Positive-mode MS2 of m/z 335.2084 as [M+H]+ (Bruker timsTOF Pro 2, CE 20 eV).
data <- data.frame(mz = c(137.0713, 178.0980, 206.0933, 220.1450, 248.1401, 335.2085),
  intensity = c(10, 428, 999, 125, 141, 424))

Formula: C17H26N4O3
Smiles: CC(C)n1nccc1C(=O)N1CCCCC1C(=O)N1CCOCC1
